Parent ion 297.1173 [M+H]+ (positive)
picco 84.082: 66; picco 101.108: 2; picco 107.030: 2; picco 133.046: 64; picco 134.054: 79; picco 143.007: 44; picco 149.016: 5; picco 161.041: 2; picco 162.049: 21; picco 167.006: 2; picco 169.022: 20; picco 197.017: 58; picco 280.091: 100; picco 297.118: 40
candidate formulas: C15H18ClFN2O (+2.9 ppm), C10H18ClF5N2 (+7.3 ppm), C16H13FN4O (+9.1 ppm); 34 CHNOPSFCl formulas within 10 ppm
formula: C15H18ClFN2O
precursor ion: C15H19ClFN2O+
fragments: 280.091 C15H16ClFNO+, 197.017 C10H7ClFO+, 169.022 C9H7ClF+, 143.007 C7H5ClF+, 134.054 C9H7F+, 133.046 C9H6F+, 84.082 C5H10N+
neutral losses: H3N (ammonia) to 280.091
diagnostic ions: 84.082 = tetrahydropyridinium (piperidine type)
smiles: NC1CCCN(C(=O)C2CC2c2c(F)cccc2Cl)C1
instrument: Bruker timsTOF Pro 2
collision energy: stepped 20/40/60 eV
ccs: 169.7
